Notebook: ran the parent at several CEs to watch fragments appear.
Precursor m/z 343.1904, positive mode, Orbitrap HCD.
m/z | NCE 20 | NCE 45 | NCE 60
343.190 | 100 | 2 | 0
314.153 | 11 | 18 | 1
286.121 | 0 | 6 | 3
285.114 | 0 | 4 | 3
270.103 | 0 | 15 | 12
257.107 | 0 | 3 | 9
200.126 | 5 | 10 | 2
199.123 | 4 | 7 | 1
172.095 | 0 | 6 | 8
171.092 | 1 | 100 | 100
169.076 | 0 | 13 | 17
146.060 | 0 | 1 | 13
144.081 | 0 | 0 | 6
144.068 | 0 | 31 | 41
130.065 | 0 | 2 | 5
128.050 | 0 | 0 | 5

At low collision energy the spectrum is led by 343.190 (C22H23N4+); at high energy, 171.092 (C11H11N2+) takes over.
Question: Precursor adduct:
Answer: [M+H]+
Question: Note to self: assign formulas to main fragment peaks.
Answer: 314.153 C20H18N4+, 270.103 C18H12N3+, 171.092 C11H11N2+, 169.076 C11H9N2+, 144.068 C9H8N2+
Question: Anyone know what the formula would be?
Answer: C22H22N4
Question: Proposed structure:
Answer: CCn1c(=NN=c2ccc3ccccc3n2CC)ccc2ccccc21
